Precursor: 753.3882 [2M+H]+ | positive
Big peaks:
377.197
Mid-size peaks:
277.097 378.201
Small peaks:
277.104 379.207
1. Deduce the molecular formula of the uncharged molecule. C22H24N4O2
2. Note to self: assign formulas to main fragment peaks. 377.197 C22H25N4O2+, 277.097 C17H13N2O2+
3. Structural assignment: COc1ccccc1-c1nn(-c2ccccc2)cc1C(=O)NCC1CCCN1
4. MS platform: Bruker timsTOF Pro 2
5. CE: 40 eV
6. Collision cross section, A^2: 268.5
